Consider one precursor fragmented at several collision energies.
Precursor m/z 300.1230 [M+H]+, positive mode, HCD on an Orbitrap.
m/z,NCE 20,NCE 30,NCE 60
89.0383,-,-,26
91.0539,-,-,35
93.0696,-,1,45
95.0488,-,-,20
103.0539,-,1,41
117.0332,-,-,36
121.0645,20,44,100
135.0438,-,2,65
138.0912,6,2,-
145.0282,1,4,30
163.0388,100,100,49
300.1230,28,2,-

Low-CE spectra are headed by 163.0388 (C9H7O3+); high-CE spectra are headed by 121.0645 (C8H9O+).
Neutral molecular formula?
C17H17NO4
Classification:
Phenylpropanoids and polyketides > Cinnamic acids and derivatives
Common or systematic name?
n-trans-caffeoyltyramine
Tentative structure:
O=C(C=Cc1ccc(O)c(O)c1)NCCc1ccc(O)cc1
